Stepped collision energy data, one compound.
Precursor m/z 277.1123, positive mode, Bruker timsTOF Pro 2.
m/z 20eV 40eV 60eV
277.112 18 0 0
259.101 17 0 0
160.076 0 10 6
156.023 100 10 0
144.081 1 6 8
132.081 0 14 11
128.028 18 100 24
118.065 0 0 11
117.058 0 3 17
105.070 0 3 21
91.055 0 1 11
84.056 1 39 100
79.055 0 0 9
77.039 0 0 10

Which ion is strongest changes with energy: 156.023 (C5H6N3OS+) at the low end, 84.056 (C3H6N3+) at the high end.
Q: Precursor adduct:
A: [M+H]+
Q: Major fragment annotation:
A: 259.101 C13H15N4S+, 160.076 C10H10NO+, 156.023 C5H6N3OS+, 132.081 C9H10N+, 128.028 C4H6N3S+, 118.065 C8H8N+, 117.058 C8H7N+, 105.070 C8H9+
Q: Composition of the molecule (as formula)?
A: C13H16N4OS
Q: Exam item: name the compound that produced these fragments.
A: N-(2,3-dimethylphenyl)-2-[(1-methyl-1H-1,2,4-triazol-5-yl)sulfanyl]acetamide
Q: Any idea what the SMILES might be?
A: Cc1cccc(NC(=O)CSc2ncnn2C)c1C
